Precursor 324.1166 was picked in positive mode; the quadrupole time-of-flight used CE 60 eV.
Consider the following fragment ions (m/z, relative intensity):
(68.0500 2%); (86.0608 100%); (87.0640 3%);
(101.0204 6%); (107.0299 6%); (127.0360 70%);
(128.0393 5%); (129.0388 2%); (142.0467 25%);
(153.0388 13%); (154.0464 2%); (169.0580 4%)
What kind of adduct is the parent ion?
[M+H]+
Q: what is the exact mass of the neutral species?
323.1081
Best-matching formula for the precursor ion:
C15H16F2N3O3+
Note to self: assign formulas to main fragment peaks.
169.0580 C8H7F2N2+; 127.0360 C7H5F2+; 86.0608 C4H8NO+
Give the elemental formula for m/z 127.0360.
C7H5F2+
Precursor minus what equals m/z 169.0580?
C7H9NO3
Molecular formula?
C15H15F2N3O3
Rings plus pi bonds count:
9
Which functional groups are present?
amide; benzene ring; morpholine; aryl fluoride
What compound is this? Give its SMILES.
CC(=O)N1CCOC(c2nc(Cc3cc(F)cc(F)c3)no2)C1
